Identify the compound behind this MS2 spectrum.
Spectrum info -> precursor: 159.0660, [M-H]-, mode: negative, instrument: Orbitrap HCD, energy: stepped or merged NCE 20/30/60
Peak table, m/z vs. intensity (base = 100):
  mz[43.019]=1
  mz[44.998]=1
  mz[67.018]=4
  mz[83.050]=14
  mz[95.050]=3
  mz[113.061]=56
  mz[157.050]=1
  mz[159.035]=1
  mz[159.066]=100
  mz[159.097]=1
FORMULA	C7H12O4
SMILES	O=C(O)C(O)C1CCOCC1
